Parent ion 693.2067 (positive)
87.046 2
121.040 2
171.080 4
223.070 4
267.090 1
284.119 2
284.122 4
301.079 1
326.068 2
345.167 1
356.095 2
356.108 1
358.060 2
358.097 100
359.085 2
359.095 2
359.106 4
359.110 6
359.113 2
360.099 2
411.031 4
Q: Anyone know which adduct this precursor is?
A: [2M+Na]+
Q: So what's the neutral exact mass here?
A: 335.1081
Q: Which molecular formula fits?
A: C16H15F2N3O3
Q: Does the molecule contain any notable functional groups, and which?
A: ester, amide, methoxy, benzene ring, aryl fluoride
Q: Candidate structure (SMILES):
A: COC(=O)C(c1cc(F)ccc1F)N(C)C(=O)c1cnc(C)cn1
Q: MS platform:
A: Bruker timsTOF Pro 2
Q: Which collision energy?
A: 60 eV
Q: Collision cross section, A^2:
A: 249.7
